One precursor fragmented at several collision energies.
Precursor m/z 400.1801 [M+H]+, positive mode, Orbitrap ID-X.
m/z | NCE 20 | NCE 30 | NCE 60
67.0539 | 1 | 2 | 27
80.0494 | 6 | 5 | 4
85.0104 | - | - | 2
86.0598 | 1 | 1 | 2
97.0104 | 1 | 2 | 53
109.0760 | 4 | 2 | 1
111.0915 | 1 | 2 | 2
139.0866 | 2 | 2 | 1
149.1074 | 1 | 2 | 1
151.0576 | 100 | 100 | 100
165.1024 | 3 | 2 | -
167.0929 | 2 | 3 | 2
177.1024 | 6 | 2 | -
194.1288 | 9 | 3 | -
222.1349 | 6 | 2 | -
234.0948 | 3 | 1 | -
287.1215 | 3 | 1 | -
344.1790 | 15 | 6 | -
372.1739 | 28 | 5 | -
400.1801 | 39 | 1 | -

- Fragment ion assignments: 151.0576 C9H11S+, 97.0104 C5H5S+, 67.0539 C5H7+
- Formula: C20H25N5O2S
- Elucidated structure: O=C1CCCN1Cc1cn(C2CN(C(=O)C3(c4cccs4)CCCC3)C2)nn1
